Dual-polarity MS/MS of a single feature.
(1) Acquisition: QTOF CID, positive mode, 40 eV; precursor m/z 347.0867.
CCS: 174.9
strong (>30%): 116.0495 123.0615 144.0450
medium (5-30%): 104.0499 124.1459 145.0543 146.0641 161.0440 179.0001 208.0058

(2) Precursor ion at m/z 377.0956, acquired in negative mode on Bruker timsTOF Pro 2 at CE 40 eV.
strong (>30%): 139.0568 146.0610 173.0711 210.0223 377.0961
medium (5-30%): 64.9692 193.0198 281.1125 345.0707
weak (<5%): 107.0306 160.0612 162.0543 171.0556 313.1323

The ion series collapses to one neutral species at 378.1056 from 347.0867 as [M+H-CH3OH]+; 378.1029 from 377.0956 as [M-H]-.
Q: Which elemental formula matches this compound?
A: C18H19FN2O4S
Q: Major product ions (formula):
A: from the [M-H]- precursor, 345.0707 C17H14FN2O3S-; 210.0223 C9H8NO3S-; 146.0610 C9H8NO-; 139.0568 C8H8FO-; 64.9692 HO2S-
Q: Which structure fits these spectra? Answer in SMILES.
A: COCc1cc(CNS(=O)(=O)c2ccc3c(c2)C(=O)NCC3)ccc1F
